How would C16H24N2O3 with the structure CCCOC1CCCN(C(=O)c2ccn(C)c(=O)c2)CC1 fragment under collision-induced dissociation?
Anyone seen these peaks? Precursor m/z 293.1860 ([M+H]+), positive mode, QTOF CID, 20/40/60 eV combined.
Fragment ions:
# over 30%
293.1869, 233.1291, 177.0664, 136.0398, 80.0503
# 5 to 30%
165.0665, 150.0552, 122.0605, 110.0607, 108.0450, 78.0345
Ion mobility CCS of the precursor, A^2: 171.4
